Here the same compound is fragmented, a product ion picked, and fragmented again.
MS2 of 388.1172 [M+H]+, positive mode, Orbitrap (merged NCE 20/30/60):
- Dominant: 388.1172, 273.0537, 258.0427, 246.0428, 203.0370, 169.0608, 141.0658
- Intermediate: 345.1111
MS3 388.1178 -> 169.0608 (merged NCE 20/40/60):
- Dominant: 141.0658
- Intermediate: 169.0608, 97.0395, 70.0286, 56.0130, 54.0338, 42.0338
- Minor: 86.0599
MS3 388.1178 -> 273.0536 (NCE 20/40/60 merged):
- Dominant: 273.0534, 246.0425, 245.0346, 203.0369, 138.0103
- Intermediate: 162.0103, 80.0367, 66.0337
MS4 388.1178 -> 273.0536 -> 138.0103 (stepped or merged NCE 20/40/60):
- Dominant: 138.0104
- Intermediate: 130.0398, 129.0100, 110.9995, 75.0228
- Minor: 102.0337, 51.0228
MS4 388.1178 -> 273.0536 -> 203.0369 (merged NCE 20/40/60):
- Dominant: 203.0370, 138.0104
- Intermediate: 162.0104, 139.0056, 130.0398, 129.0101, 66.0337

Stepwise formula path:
C18H19ClN5O3+ -(C5H9NO2)-> C13H10ClN4O+
1. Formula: C18H18ClN5O3
2. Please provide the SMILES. Cc1cc2nn(CC(=O)N3CCOCC3)c(=O)n2c(-c2cccc(Cl)c2)n1
3. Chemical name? 5-(3-CHLOROPHENYL)-7-METHYL-2-[2-(MORPHOLIN-4-YL)-2-OXOETHYL]-2H,3H-[1,2,4]TRIAZOLO[4,3-C]PYRIMIDIN-3-ONE
